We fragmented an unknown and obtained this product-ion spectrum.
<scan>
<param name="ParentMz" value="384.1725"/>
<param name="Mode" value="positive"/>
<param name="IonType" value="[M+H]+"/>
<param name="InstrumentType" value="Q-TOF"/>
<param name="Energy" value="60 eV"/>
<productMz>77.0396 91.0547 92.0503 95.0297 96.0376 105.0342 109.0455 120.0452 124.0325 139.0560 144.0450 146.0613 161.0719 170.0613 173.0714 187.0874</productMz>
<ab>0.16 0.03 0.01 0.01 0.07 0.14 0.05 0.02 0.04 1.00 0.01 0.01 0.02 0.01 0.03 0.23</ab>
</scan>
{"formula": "C21H22FN3O3", "smiles": "c1c(CN(C)C(=O)CCCc2nc3ccccc3c(=O)[nH]2)ccc(OC)c1F"}
